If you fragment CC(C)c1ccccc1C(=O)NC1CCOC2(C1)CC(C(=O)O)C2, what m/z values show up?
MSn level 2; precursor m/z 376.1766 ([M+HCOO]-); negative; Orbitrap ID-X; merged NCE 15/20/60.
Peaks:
41.9981 19
44.9977 8
162.0919 7
188.1075 5
330.1713 100
